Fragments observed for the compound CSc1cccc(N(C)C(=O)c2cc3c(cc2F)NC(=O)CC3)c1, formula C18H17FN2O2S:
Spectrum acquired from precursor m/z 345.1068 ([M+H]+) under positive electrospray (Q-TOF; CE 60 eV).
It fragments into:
|m/z|Abund|
|-----|-----|
|77.0387|0.04|
|79.0545|0.04|
|89.0387|0.04|
|95.0294|0.06|
|102.0339|0.03|
|105.0701|0.16|
|106.0666|0.09|
|107.0296|0.03|
|107.0731|0.13|
|109.0450|0.20|
|116.0497|0.10|
|122.0405|0.24|
|123.0254|0.05|
|135.0483|0.26|
|136.0562|0.93|
|137.0302|0.05|
|150.0353|0.47|
|162.0592|0.03|
|164.0511|0.69|
|192.0459|1.00|
